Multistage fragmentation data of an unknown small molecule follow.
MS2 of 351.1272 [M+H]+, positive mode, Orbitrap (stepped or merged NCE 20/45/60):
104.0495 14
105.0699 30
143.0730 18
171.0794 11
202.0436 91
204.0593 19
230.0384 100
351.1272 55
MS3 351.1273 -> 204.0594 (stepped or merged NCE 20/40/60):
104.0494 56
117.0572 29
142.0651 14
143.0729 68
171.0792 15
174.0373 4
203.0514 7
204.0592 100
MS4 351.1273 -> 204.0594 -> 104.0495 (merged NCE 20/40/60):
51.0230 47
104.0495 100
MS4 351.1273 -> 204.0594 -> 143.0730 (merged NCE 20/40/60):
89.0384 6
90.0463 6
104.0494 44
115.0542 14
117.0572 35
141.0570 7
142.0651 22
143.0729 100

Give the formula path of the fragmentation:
C19H19N4OS+ -(C9H9NO)-> C10H10N3S+ -(C3H4N2S)-> C7H6N+
C19H19N4OS+ -(C9H9NO)-> C10H10N3S+ -(HN2S)-> C10H9N+
FORMULA	C19H18N4OS
SMILES	Cc1ccc(CNC(=O)CSc2ccc(-c3ccncc3)nn2)cc1
